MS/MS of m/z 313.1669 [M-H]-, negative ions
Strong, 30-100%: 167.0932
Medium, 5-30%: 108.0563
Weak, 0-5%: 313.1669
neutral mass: 314.1743
formula: C17H22N4O2
smiles: C1OCC(NC(=O)Cc2ccc(C)c(C)c2)C1c1n[nH]c(C)n1
instrument: Orbitrap ID-X
collision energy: NCE 30%
